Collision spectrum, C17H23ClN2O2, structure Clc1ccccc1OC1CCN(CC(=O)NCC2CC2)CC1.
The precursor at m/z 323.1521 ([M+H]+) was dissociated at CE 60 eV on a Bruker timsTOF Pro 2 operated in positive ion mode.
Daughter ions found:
-----
68.051 = 8
69.058 = 6
77.039 = 11
80.050 = 5
82.066 = 39
91.055 = 6
96.081 = 100
97.089 = 38
99.001 = 6
111.000 = 22
113.016 = 11
115.055 = 11
117.071 = 13
125.016 = 60
131.050 = 54
141.011 = 40
145.065 = 20
146.073 = 22
153.011 = 9
181.042 = 6
-----
